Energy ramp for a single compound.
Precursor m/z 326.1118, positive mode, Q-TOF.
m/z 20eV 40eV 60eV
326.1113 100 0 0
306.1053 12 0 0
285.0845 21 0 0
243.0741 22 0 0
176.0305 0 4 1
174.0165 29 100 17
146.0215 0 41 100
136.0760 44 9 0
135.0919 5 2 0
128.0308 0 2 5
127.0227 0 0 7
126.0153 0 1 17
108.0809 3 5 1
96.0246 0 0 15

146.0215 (C6H3F3N+) becomes the base peak at high energy, while 326.1113 (C15H15F3N3O2+) holds that role at low energy.
ADDUCT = [M+H]+
FRAGMENTS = 306.1053 C15H14F2N3O2+; 243.0741 C11H10F3N2O+; 174.0165 C7H3F3NO+; 146.0215 C6H3F3N+; 136.0760 C8H10NO+; 126.0153 C6H2F2N+
FORMULA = C15H14F3N3O2
NAME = 5-[2-(3-methyl-1,2-oxazol-5-yl)pyrrolidine-1-carbonyl]-2-(trifluoromethyl)pyridine
SMILES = Cc1cc(C2CCCN2C(=O)c2ccc(C(F)(F)F)nc2)on1
